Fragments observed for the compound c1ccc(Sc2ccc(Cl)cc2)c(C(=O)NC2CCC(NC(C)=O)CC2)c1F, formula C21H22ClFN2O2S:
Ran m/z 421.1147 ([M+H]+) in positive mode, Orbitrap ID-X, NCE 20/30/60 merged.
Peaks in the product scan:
56.049 2
60.044 20
79.054 3
81.069 20
98.096 6
140.107 50
173.015 6
182.018 6
202.024 3
216.987 17
230.019 9
234.998 6
244.983 21
264.988 100
362.078 2
421.115 4
